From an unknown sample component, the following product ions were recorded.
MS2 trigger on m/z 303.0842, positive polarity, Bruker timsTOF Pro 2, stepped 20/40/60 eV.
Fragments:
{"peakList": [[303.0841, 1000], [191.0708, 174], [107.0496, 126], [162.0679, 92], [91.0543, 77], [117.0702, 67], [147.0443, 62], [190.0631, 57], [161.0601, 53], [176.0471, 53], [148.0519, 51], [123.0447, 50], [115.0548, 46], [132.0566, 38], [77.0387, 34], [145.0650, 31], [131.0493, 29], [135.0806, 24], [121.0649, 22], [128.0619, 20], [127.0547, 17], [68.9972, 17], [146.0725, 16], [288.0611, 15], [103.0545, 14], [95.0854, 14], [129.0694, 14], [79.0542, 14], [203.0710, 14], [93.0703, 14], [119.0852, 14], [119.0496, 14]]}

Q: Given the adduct [M+H]+, what is the neutral mass? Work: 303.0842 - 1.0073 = 302.0769 Da.
Taking C14H13F3O4 from the 60 candidates at 10 ppm (+1.1 ppm error, RDBE 7).
Assigned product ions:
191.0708 C11H11O3+, loss of C3H3F3O
176.0471 C10H8O3+, loss of C4H6F3O
162.0679 C10H10O2+, loss of C4H4F3O2
161.0601 C10H9O2+, loss of C4H5F3O2
148.0519 C9H8O2+, loss of C5H6F3O2
147.0443 C9H7O2+, loss of C5H7F3O2
117.0702 C9H9+, loss of C5H5F3O4
Here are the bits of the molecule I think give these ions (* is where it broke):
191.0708 *Oc1ccc2c(CC)cc(=O)oc2c1
161.0601 *Cc1cc(=O)oc2cc(*)ccc12
147.0443 *c1ccc2c(*)cc(=O)oc2c1
The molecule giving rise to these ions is CCc1cc(=O)oc2cc(OCC(O)C(F)(F)F)ccc12 (C14H13F3O4).
